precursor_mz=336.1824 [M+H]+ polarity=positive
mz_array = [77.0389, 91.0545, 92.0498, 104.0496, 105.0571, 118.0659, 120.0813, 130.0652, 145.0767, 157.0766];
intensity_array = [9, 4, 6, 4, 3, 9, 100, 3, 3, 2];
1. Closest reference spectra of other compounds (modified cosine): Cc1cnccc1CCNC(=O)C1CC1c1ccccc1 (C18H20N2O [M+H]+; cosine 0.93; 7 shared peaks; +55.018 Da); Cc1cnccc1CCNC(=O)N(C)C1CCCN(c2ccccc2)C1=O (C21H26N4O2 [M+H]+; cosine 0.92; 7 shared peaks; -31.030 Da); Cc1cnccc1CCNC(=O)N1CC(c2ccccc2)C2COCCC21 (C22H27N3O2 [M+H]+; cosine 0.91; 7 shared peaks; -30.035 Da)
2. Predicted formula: C19H21N5O
3. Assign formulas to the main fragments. 120.0813 C8H10N+; 118.0659 C8H8N+; 77.0389 C6H5+
4. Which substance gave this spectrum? 3-(5-methyl-1-phenyl-1H-pyrazol-4-yl)-1-[2-(3-methylpyridin-4-yl)ethyl]urea
5. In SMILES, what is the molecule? Cc1cnccc1CCNC(=O)Nc1cnn(-c2ccccc2)c1C
6. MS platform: Bruker timsTOF Pro 2
7. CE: 60 eV
8. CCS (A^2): 190.2
